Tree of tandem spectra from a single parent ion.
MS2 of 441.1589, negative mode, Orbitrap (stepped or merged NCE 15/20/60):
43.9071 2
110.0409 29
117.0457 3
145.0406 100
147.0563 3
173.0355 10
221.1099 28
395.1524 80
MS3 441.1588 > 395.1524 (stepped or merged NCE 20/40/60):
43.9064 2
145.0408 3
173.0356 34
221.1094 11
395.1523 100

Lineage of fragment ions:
C22H22FN4O5- -(CH2O2)-> C21H20FN4O3-
- The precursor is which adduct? [M+HCOO]-
- What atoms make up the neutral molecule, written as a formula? C21H21FN4O3
- Structure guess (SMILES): O=c1[nH]c2ccccc2n1CC(=O)N1CCC(C(=O)Nc2cccc(F)c2)CC1
